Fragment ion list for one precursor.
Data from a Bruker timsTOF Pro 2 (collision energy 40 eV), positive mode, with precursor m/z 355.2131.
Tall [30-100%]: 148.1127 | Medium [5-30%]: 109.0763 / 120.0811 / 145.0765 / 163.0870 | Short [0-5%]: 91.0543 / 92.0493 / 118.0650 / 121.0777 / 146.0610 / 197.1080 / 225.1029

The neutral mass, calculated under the [M+H]+ assumption, is 355.2131 - 1.0073 = 354.2058 Da.
We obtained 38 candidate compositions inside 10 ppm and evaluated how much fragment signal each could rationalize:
C20H26N4O2 +0.7 ppm, 94%
C17H27FN4O3 -2.5 ppm, 95%
C18H31N2O3P -4.0 ppm, 93%
C13H23FN10O +5.1 ppm, 96%
C17H30N4O2S -8.8 ppm, 91%
Candidate C20H26N4O2 preferred (+0.7 ppm, RDBE 10); candidates such as C13H23FN10O achieve the same coverage only with more heteroatom kinds.
The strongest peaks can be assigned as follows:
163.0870 C9H11N2O+, loss of C11H16N2O
148.1127 C10H14N+, loss of C10H13N3O2
145.0765 C9H9N2+, loss of C11H18N2O2
120.0811 C8H10N+, loss of C12H17N3O2
109.0763 C6H9N2+, loss of C14H18N2O2
Match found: C20H26N4O2 / CCN(C)C(C(=O)NCCC(=O)Nc1cccc(C)n1)c1ccccc1
